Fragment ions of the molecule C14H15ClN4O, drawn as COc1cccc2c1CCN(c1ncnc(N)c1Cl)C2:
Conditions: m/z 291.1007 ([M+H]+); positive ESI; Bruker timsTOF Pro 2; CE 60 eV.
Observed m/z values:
<mz>91.0550 100.9908 103.0550 112.9908 115.0550 129.0095 130.0171 131.0500 132.0574 145.0282 146.0609 157.0284</mz>
<rel>12 23 9 29 14 11 10 29 15 12 11 100</rel>
CCS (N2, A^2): 167.8
